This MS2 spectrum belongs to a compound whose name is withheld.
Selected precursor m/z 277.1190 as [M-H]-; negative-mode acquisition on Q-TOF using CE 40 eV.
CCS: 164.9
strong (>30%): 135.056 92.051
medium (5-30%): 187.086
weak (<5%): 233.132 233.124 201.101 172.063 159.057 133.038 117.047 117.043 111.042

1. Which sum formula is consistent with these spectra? C14H18N2O4
2. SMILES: Cc1ccncc1C(=O)NC1(CC(=O)O)CCOCC1
